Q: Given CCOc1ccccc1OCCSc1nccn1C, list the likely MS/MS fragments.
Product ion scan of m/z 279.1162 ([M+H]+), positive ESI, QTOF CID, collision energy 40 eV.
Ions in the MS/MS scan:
71.9917	19
109.0296	27	C6H5O2+
113.0177	100	C4H5N2S+
114.0252	76	C4H6N2S+
115.0332	50	C4H7N2S+
121.0292	20	C7H5O2+
137.0602	33	C8H9O2+
141.0492	38	C6H9N2S+
Collision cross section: 159.7
